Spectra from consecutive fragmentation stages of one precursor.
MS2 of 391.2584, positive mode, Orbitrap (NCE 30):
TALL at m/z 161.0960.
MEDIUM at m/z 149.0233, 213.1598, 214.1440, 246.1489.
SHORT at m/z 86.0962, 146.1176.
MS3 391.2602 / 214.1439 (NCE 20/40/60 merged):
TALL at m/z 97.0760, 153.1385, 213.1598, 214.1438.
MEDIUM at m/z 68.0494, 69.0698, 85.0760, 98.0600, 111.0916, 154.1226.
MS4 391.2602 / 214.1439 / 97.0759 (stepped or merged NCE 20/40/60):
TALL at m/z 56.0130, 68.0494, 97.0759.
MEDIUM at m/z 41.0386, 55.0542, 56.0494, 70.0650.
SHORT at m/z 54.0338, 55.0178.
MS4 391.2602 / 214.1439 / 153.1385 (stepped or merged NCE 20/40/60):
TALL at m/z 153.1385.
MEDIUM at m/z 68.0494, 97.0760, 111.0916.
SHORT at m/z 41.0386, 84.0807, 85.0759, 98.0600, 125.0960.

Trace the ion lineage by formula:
C22H35N2O4+, minus C11H15NO gives C11H20NO3+
{"adduct": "[M+H]+", "formula": "C22H34N2O4", "smiles": "COC(=O)C(CC(C)C)NC(=O)CCCNC(=O)c1ccc(C(C)(C)C)cc1"}
